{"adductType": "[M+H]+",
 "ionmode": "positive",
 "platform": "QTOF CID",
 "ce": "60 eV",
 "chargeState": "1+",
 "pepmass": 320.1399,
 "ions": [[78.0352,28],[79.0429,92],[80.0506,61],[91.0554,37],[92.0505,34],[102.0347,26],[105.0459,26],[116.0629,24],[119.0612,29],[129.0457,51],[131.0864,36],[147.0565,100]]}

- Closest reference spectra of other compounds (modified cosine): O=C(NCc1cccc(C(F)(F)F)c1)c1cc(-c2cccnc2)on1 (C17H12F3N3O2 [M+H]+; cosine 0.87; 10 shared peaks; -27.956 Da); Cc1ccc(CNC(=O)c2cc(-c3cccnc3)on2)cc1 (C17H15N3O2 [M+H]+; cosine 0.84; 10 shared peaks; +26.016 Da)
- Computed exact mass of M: 319.1321
- Formula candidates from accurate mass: C13H23Cl2N5 (-1.3 ppm), C19H17N3O2 (+1.7 ppm), C12H22FN5S2 (+8.0 ppm); 43 CHNOPSFCl formulas within 10 ppm
- Which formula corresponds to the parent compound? C19H17N3O2
- Give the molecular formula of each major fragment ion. 147.0565 C8H7N2O+; 129.0457 C8H5N2+; 91.0554 C7H7+; 80.0506 C5H6N+; 79.0429 C5H5N+
- What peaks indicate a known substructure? 91.0554 = benzyl/tropylium
- Detected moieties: amide; benzene ring; pyridine
- Which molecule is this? N-[(2,3-dihydro-1H-inden-5-yl)methyl]-5-(pyridin-3-yl)-1,2-oxazole-3-carboxamide
- In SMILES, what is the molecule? O=C(NCc1ccc2c(c1)CCC2)c1cc(-c2cccnc2)on1
